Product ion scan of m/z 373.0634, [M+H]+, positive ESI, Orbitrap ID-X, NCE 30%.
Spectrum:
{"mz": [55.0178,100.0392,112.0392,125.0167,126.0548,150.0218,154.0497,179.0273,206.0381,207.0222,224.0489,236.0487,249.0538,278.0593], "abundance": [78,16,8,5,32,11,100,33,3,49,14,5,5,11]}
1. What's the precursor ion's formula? C13H17N4O5S2+
2. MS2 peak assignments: 207.0222 C9H7N2O2S+, 179.0273 C8H7N2OS+, 126.0548 C6H8NO2+, 100.0392 C4H6NO2+, 55.0178 C3H3O+
3. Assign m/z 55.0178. C3H3O+
4. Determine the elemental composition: C13H16N4O5S2
5. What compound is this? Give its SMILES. CS(=O)(=O)NC(=O)CCNC(=O)CCc1nc(-c2ccsc2)no1
